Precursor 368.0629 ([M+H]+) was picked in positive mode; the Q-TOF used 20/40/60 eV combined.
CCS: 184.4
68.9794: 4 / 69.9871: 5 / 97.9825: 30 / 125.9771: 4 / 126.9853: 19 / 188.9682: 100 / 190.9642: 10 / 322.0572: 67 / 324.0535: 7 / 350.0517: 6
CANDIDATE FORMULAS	C17H19ClNO2PS (-1.7 ppm), C16H17NO5S2 (+2.2 ppm), C12H11ClFN9S (+7.0 ppm); 140 CHNOPSFCl formulas within 10 ppm
FORMULA	C16H17NO5S2
SMILES	c1cc(C(=O)NCC(C)(C(=O)O)c2ccccc2)sc1S(C)(=O)=O
